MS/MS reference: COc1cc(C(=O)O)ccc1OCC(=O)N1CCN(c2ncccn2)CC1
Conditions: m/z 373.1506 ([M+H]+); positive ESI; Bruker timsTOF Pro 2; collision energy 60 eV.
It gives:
77.039:7 79.029:17 80.050:6 81.045:7 85.053:7 95.061:7 96.056:27 108.056:56 120.056:100 122.072:45 134.072:8 146.071:9 148.087:20 149.085:9 165.019:35 166.026:40
CCS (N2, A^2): 180.7
